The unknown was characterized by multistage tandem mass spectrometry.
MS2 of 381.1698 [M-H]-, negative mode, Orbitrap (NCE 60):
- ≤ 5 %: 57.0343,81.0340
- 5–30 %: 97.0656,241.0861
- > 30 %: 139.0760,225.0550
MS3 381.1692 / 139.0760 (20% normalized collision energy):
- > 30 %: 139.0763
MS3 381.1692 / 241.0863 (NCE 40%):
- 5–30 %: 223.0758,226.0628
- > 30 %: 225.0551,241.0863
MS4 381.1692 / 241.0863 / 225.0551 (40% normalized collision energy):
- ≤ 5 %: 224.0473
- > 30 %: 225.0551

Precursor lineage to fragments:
C23H25O5-, minus C15H14O3 gives C8H11O2-
C23H25O5-, minus C8H12O2 gives C15H13O3-, minus CH4 gives C14H9O3-
{"formula": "C23H26O5", "smiles": "CC1(C)CC(=O)C2=C(C1)OC1=C(C(=O)CC(C)(C)C1)C2c1ccc(O)cc1O"}
